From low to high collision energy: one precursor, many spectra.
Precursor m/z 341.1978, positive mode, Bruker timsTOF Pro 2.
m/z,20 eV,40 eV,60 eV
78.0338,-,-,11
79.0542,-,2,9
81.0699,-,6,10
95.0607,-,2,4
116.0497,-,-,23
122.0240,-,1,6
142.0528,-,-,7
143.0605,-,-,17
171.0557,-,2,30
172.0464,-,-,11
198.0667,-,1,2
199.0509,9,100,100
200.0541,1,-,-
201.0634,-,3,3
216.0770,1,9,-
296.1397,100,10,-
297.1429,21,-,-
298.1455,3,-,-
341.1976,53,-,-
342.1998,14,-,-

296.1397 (C17H18N3O2+) rules the low-energy spectrum, and 199.0509 (C11H7N2O2+) rules the high-energy one.
- Ion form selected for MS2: [M+H]+
- For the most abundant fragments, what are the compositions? 296.1397 C17H18N3O2+, 199.0509 C11H7N2O2+, 171.0557 C10H7N2O+, 143.0605 C9H7N2+, 78.0338 C5H4N+
- Determine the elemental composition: C19H24N4O2
- Output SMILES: CN(C)C1(CNC(=O)c2cccnc2Oc2cccnc2)CCCC1
